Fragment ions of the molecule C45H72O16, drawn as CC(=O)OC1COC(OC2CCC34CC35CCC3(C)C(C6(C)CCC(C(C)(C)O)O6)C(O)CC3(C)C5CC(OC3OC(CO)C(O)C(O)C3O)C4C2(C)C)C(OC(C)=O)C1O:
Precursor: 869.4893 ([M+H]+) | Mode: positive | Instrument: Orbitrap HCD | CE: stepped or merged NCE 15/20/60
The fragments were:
over 30%: 97.028	139.039	143.106	199.060	217.071
5 to 30%: 69.033	71.049	85.065	107.085	125.096	141.127	157.049
